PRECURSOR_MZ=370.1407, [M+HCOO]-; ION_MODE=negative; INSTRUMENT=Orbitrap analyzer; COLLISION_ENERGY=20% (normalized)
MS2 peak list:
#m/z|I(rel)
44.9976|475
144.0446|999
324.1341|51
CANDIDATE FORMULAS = C18H19N3O3 (-0.4 ppm), C10H21ClFN7O2 (-1.3 ppm), C11H19N9OS (-2.6 ppm), C12H20N7O2P (+2.7 ppm), C13H28ClN3S2 (+3.6 ppm); 19 CHNOPSFCl formulas within 5 ppm
FORMULA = C18H19N3O3
FRAGMENTS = 324.1341 C18H18N3O3-
SMILES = Cn1cccc1C(O)CCNC(=O)c1cc(-c2ccccc2)on1
